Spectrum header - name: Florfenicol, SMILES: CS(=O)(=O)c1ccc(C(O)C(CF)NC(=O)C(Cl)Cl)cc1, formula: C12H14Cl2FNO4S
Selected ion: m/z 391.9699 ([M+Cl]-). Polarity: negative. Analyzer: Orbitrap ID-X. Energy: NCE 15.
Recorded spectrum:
TALL: 355.991 [C12H13Cl2FNO4S-] | MEDIUM: 218.988; 335.985 [C12H12Cl2NO4S-] | SHORT: 391.968
